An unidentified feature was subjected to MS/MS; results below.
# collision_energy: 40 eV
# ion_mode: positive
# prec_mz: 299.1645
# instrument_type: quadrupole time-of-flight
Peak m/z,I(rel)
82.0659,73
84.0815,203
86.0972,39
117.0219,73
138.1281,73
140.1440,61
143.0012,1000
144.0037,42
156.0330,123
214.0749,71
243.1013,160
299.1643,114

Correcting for [M+H]+, the parent compound comes out at 299.1645 - 1.0073 = 298.1572 Da.
Taking C14H23ClN4O from the 27 candidates at 10 ppm (+4.0 ppm error, RDBE 5).
Major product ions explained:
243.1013 C10H16ClN4O+, loss of butene (C4H8)
156.0330 C6H7ClN3+, loss of C8H17NO
143.0012 C5H4ClN2O+, loss of C9H20N2
84.0815 C5H10N+, loss of C9H14ClN3O
82.0659 C5H8N+, loss of C9H16ClN3O
Substructures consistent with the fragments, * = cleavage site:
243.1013 *N1CCC(CNC(=O)c2c(Cl)cnn2C)C1
143.0012 *C(=O)c1c(Cl)cnn1C
Identification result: 4-chloro-1-methyl-N-{[1-(2-methylpropyl)pyrrolidin-3-yl]methyl}-1H-pyrazole-5-carboxamide (C14H23ClN4O) with SMILES CC(C)CN1CCC(CNC(=O)c2c(Cl)cnn2C)C1.
